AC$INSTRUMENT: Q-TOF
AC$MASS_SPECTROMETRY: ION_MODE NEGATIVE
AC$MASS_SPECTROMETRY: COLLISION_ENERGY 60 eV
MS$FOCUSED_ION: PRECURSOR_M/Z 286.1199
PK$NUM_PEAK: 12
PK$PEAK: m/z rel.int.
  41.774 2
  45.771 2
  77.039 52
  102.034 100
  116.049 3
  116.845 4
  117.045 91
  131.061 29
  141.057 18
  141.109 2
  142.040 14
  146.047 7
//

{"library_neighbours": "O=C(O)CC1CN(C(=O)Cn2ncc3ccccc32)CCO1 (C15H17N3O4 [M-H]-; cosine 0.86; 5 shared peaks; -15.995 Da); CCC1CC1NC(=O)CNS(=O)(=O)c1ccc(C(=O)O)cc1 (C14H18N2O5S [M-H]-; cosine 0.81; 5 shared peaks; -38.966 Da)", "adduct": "[M-H]-", "neutral_mass": "287.1270", "formula": "C15H17N3O3", "fragments": "117.045 C7H5N2-, 102.034 C7H4N-, 77.039 C6H5-", "smiles": "Cn1nc(C(=O)NC(CC2CC2)C(=O)O)c2ccccc21"}
